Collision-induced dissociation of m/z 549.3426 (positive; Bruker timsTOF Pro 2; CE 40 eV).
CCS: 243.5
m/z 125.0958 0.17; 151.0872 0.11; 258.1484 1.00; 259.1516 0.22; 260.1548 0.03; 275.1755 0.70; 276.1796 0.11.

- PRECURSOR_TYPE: [2M+H]+
- Monoisotopic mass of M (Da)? 274.1681
- Give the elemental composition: C16H22N2O2
- Fragment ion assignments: 275.1755 C16H23N2O2+; 258.1484 C16H20NO2+; 151.0872 C8H11N2O+; 125.0958 C8H13O+
- Report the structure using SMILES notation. Cc1ccc(C(N)=O)cc1NC(=O)C1C(C)(C)C1(C)C
